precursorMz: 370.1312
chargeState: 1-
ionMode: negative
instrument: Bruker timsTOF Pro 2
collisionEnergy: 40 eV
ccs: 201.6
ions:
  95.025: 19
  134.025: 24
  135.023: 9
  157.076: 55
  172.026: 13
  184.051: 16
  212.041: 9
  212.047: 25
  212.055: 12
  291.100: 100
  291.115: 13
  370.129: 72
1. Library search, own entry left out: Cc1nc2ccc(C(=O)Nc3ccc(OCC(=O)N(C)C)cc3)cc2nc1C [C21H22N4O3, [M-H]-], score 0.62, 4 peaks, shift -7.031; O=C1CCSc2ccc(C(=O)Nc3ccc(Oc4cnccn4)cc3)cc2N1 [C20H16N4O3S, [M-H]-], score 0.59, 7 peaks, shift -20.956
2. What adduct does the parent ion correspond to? [M-H]-
3. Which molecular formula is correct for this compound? C21H17N5O2
4. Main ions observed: 291.100 C17H13N3O2-, 212.047 C11H6N3O2-, 184.051 C10H6N3O-, 157.076 C10H9N2-, 134.025 C7H4NO2-, 95.025 C4H3N2O-
5. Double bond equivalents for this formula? 16
6. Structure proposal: Cc1nc2ccc(C(=O)Nc3ccc(Oc4cnccn4)cc3)cc2nc1C
7. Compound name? 2,3-dimethyl-N-[4-(pyrazin-2-yloxy)phenyl]quinoxaline-6-carboxamide
